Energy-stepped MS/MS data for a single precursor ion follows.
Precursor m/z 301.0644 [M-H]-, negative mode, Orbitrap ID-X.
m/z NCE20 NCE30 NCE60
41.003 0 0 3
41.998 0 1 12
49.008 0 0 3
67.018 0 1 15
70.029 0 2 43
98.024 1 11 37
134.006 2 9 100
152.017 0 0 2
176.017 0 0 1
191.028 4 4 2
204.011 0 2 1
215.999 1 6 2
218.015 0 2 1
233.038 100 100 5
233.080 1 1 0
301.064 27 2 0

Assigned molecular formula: C15H14N2O3S. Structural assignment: CC(O)(CNC(=O)c1ccc2ncsc2c1)c1ccco1.
